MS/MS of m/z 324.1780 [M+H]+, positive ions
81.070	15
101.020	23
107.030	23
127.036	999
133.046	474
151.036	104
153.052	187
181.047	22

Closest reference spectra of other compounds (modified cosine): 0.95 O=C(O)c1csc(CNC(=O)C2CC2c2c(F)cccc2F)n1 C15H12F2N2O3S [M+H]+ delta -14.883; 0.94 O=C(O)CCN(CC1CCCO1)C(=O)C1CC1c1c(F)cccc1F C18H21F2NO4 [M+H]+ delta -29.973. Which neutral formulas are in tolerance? C18H23F2NO2 (+3.2 ppm), C12H25N3O7 (+4.6 ppm), C12H26ClN5O3 (-5.2 ppm), C15H27F2NO2S (-7.2 ppm); 22 CHNOPSFCl formulas within 10 ppm. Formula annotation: C18H23F2NO2. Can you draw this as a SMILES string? CC(CCC1CCCO1)NC(=O)C1CC1c1c(F)cccc1F. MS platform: Bruker timsTOF Pro 2. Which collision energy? 60 eV. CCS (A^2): 178.0.
